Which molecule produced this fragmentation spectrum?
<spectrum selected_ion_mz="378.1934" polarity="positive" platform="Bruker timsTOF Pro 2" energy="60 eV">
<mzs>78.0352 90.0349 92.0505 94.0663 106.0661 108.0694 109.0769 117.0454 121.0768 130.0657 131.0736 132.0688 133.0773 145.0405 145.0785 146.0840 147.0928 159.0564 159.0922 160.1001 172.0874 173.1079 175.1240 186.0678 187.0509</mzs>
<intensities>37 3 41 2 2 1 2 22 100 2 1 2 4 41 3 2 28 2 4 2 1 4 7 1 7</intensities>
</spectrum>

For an [M+H]+ ion, the uncharged species has mass 378.1934 - 1.0073 = 377.1861 Da.
Taking C21H23N5O2 from the 59 candidates at 10 ppm (+2.5 ppm error, RDBE 13).
Fragment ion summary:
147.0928 C9H11N2+, loss of C12H13N3O2
145.0405 C8H5N2O+, loss of C13H19N3O
121.0768 C7H9N2+, loss of C14H15N3O2
92.0505 C6H6N+, loss of C15H18N4O2
78.0352 C5H4N+, loss of C16H20N4O2
The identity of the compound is Cc1cccc(N2CCC(NC(=O)c3c(-c4ccccn4)noc3C)CC2)n1, formula C21H23N5O2.
